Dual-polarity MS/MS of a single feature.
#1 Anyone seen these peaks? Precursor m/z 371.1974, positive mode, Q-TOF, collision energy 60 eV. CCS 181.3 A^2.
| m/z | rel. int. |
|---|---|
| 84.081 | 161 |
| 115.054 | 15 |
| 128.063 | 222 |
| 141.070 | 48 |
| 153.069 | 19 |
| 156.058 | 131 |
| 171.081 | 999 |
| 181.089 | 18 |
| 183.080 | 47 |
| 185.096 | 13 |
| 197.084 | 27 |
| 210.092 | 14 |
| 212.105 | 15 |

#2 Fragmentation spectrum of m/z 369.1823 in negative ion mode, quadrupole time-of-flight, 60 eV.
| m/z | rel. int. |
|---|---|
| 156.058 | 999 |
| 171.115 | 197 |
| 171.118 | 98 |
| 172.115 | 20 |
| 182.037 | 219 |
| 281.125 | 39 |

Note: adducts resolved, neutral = 370.1901 from 371.1974 as [M+H]+, 370.1896 from 369.1823 as [M-H]-.
{"formula": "C21H26N2O4", "fragments": "from the [M+H]+ precursor, 171.081 C12H11O+, 156.058 C11H8O+, 141.070 C11H9+, 128.063 C10H8+, 84.081 C5H10N+", "smiles": "COc1ccc2cccc(CC(=O)N3CCC(N(C)CC(=O)O)CC3)c2c1"}
